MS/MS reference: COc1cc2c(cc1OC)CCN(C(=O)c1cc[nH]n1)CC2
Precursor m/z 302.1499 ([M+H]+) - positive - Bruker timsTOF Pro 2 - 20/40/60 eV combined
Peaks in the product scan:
91.054;0.02 <C7H7+>
95.024;1.00 <C4H3N2O+>
109.029;0.08
117.070;0.02 <C9H9+>
121.065;0.02 <C8H9O+>
145.065;0.03 <C10H9O+>
149.060;0.02 <C9H9O2+>
160.087;0.05
164.083;0.09 <C8H10N3O+>
176.084;0.04
176.107;0.03 <C11H14NO+>
179.107;0.11 <C11H15O2+>
191.106;0.07 <C12H15O2+>
208.134;0.36 <C12H18NO2+>
302.151;0.87 <C16H20N3O3+>
